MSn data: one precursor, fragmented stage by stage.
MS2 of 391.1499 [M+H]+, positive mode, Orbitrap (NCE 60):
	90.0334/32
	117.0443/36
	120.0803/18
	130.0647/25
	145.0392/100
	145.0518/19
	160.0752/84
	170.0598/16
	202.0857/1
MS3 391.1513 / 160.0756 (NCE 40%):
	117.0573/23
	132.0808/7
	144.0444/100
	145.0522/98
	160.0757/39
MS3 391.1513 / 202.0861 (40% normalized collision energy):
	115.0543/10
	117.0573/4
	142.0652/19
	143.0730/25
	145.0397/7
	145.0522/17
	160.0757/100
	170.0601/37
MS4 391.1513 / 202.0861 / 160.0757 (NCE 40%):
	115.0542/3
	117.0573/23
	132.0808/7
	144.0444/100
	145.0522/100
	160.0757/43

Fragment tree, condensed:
C20H19N6O3+, minus C10H9N5O2 gives C10H10NO+
C20H19N6O3+, minus C8H7N5O gives C12H12NO2+, minus C2H2O gives C10H10NO+
{"formula": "C20H18N6O3", "smiles": "COC(=O)C(Cc1c[nH]c2ccccc12)NC(=O)c1ccccc1-n1cnnn1"}
